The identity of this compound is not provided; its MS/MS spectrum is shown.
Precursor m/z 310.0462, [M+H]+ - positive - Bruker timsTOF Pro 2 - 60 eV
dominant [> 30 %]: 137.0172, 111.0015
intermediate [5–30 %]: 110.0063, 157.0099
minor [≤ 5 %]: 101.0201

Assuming [M+H]+, what neutral mass results? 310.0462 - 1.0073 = 309.0389 Da.
formula_candidates=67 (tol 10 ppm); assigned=C13H9F2N3O2S; error=+1.8 ppm; rdbe=10
Assign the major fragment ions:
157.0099 C7H3F2O2+, loss of C6H7N3S
137.0172 C6H5N2S+, loss of C7H5F2NO2
101.0201 C5H3F2+, loss of C8H7N3O2S
Fragment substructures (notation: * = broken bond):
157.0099 *C(=O)c1c(O)cc(F)cc1F
137.0172 *Cc1cn2ccsc2n1
Name: 2,4-difluoro-6-hydroxy-N-({imidazo[2,1-b][1,3]thiazol-6-yl}methyl)benzamide; Formula: C13H9F2N3O2S; SMILES: c1(F)cc(O)c(C(=O)NCc2cn3ccsc3n2)c(F)c1
